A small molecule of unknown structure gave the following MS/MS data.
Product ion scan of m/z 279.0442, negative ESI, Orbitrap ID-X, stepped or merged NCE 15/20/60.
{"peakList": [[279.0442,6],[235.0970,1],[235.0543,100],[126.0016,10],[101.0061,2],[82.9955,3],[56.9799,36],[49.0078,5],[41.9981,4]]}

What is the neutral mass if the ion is [M-H]-? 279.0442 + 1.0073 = 280.0515 Da.
At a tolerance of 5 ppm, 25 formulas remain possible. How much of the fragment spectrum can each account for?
C12H12N2O4S -1.1 ppm, 99%
C8H16F3O3PS +1.7 ppm, 87%
C7H13ClN6O2S +2.0 ppm, 99%
C7H15F3N2O2S2 -4.4 ppm, 88%
Result: C12H12N2O4S (-1.1 ppm, RDBE 8). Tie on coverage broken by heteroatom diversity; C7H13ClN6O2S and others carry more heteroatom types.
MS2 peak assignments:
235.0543 C11H11N2O2S-, loss of carbon dioxide (CO2)
126.0016 C5H4NOS-, loss of C7H7NO3
41.9981 CNO-, loss of C11H11NO3S; cyanate
Annotated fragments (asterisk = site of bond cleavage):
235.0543 *c1ccc(C(=O)NCc2c(C)noc2C)s1
126.0016 *NC(=O)c1ccc(*)s1
The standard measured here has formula C12H12N2O4S and structure Cc1noc(C)c1CNC(=O)c1ccc(C(=O)O)s1.
